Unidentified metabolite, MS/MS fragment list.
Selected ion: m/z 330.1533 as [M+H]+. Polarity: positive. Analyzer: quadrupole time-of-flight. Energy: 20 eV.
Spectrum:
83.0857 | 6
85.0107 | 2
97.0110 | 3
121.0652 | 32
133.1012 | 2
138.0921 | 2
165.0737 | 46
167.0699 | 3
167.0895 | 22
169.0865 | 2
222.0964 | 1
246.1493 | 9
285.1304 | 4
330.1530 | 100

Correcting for [M+H]+, the parent compound comes out at 330.1533 - 1.0073 = 329.1460 Da.
The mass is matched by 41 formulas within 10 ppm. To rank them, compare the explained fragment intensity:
C12H20FN7OS +7.9 ppm, 98%
C16H24FNO3S -0.2 ppm, 97%
C19H23NO2S +3.3 ppm, 97%
C14H24ClN5S +5.9 ppm, 93%
C11H19N7O5 +3.8 ppm, 90%
Fragment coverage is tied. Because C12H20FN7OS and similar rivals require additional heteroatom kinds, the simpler C19H23NO2S is chosen (+3.3 ppm; RDBE 9).
Fragment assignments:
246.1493 C15H20NO2+, loss of C4H4S
167.0895 C10H15S+, loss of C9H9NO2
165.0737 C10H13S+, loss of C9H11NO2
121.0652 C8H9O+, loss of C11H15NOS
83.0857 C6H11+, loss of C13H13NO2S
Likely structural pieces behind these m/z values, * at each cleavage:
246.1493 *C1(C(=O)NCc2cccc(OC)c2)CCCCC1
167.0895 *C1(c2cccs2)CCCCC1
165.0737 *C1(c2cccs2)CCCCC1
121.0652 *Cc1cccc(OC)c1
Answer: C19H23NO2S, COc1cccc(CNC(=O)C2(c3cccs3)CCCCC2)c1
